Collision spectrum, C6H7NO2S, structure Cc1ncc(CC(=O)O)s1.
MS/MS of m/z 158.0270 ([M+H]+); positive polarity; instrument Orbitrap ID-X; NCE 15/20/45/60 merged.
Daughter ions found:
**intense [over 30%]** 79.0209, 80.0243, 158.0270 [C6H8NO2S+]
**moderate [5 to 30%]** 58.9951, 61.0105, 63.9976, 65.0010, 70.9950, 72.0029, 86.0033, 113.0295 [C5H7NS+]
**faint [up to 5%]** 44.9794, 46.9949, 62.0138, 106.9998
